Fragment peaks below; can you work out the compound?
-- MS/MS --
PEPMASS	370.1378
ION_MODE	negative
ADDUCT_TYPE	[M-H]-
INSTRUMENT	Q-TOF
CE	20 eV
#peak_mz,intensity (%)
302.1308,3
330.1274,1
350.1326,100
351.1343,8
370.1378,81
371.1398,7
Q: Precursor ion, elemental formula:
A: C17H19F3N3O3-
Q: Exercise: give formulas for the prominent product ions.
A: 350.1326 C17H18F2N3O3-; 302.1308 C16H17FN3O2-
Q: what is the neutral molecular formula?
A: C17H20F3N3O3
Q: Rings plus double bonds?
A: 8
Q: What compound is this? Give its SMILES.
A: COCC1(C)CCN(C(=O)c2ccc3c(c2)[nH]c(=O)n3CC(F)(F)F)C1
